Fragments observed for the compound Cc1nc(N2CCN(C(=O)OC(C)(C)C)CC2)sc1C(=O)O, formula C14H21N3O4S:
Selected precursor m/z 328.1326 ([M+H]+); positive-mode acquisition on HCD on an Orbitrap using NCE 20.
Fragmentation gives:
57.070 (13.5%) C4H9+, 228.080 (56.3%) C9H14N3O2S+, 240.080 (2.3%) C10H14N3O2S+, 272.070 (100.0%) C10H14N3O4S+
